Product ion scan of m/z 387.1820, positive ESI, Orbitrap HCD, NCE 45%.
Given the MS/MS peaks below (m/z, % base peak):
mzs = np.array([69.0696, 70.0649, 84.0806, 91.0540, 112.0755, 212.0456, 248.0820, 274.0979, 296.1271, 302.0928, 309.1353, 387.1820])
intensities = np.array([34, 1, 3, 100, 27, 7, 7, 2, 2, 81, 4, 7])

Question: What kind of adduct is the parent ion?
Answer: [M+H]+
Question: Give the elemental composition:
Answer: C23H22N4O2
Question: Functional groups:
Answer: amide, benzene ring, piperidine, pyrazole
Question: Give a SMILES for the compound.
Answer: c12cc(C(=O)N3CCCCC3)ccc1n1nccc1c(=O)n2Cc1ccccc1
Question: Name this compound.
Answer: 5-BENZYL-7-(PIPERIDINE-1-CARBONYL)-4H,5H-PYRAZOLO[1,5-A]QUINOXALIN-4-ONE
